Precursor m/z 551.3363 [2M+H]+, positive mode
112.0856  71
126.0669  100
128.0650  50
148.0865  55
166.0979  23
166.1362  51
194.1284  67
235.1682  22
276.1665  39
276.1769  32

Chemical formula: C15H21N3O2. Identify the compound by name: 4-(5-cyclobutyl-1,2,4-oxadiazol-3-yl)-1-(cyclobutylmethyl)pyrrolidin-2-one. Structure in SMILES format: O=C1CC(c2noc(C3CCC3)n2)CN1CC1CCC1. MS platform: Bruker timsTOF Pro 2. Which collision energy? 60 eV. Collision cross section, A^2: 238.8.
